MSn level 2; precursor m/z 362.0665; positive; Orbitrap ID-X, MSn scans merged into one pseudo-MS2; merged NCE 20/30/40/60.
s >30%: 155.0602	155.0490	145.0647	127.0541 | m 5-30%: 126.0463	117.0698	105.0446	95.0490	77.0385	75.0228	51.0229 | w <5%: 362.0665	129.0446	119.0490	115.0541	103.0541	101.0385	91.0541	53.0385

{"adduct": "[M+H-H2O]+", "formula": "C21H17NO2S2", "groups": "amide; alcohol; benzene ring; thiophene", "smiles": "O=C(NCC(O)(c1ccsc1)c1cccs1)c1cccc2ccccc12"}
